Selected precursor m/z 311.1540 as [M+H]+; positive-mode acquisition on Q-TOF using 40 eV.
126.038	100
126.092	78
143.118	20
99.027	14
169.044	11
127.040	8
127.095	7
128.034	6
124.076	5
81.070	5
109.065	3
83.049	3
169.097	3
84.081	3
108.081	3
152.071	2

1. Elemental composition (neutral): C14H22N4O2S
2. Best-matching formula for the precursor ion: C14H23N4O2S+
3. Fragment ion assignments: 169.044 C7H9N2OS+, 143.118 C7H15N2O+, 126.092 C7H12NO+, 126.038 C6H8NS+, 124.076 C7H10NO+
4. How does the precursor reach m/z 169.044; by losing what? C7H14N2O
5. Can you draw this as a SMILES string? CCc1cnc(CNC(=O)N2CCCC(CC(N)=O)C2)s1
